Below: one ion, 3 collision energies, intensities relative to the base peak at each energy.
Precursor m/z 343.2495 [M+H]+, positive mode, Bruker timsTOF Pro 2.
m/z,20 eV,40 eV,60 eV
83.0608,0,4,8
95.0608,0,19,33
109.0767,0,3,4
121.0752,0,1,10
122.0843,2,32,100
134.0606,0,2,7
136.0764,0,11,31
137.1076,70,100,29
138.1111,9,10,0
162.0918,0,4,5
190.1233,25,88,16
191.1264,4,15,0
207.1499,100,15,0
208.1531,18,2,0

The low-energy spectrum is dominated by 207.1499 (C12H19N2O+), the high-energy spectrum by 122.0843 (C7H10N2+).
Question: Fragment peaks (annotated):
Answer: 207.1499 C12H19N2O+; 190.1233 C12H16NO+; 137.1076 C8H13N2+; 136.0764 C8H10NO+; 122.0843 C7H10N2+; 95.0608 C5H7N2+
Question: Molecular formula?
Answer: C20H30N4O
Question: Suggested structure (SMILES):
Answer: c1[nH]nc(C(C)(C)C)c1CNC1CCN(c2cccc(OC)c2)CC1
